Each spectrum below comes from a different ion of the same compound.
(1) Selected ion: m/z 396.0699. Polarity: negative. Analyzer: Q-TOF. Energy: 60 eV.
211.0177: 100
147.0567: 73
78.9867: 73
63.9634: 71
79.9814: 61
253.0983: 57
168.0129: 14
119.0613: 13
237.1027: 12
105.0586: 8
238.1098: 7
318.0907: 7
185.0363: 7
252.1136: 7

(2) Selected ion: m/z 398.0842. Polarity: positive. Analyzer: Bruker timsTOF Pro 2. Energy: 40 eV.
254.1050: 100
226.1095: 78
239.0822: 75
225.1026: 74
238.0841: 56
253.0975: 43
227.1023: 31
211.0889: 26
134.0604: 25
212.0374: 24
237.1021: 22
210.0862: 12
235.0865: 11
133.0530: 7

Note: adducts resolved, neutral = 397.0772 from 396.0699 as [M-H]-; 397.0769 from 398.0842 as [M+H]+.
Formula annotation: C16H19N3O5S2. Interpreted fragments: from the [M-H]- precursor, 211.0177 C8H7N2O3S-; 147.0567 C8H7N2O-; 79.9814 H2NO2S-; 78.9867 CH3O2S-; 63.9634 O2S-. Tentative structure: Cc1ccc(C(=O)Nc2ccc(C)c(S(N)(=O)=O)c2)cc1NS(C)(=O)=O.
